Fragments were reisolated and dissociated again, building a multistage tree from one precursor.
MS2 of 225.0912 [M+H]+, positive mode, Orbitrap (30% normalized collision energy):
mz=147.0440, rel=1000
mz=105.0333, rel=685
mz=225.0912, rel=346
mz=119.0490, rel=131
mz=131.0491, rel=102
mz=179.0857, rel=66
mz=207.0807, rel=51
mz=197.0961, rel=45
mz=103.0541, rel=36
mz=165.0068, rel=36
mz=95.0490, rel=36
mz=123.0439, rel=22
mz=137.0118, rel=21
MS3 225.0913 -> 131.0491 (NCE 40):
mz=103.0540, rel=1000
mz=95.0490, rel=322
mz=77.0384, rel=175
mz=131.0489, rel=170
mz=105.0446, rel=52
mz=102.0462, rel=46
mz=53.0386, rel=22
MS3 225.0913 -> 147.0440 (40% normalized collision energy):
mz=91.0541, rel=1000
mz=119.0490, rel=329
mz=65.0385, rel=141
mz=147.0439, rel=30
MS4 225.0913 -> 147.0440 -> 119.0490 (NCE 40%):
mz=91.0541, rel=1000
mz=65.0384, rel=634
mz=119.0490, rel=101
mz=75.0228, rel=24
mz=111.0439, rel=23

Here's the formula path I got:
C15H13O2+ -(C6H6O)-> C9H7O+
C15H13O2+ -(C6H6)-> C9H7O2+ -(CO)-> C8H7O+
- Elemental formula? C15H12O2
- Structure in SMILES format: O=C(C=Cc1ccc(O)cc1)c1ccccc1
- Molecule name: 4-Hydroxychalcone
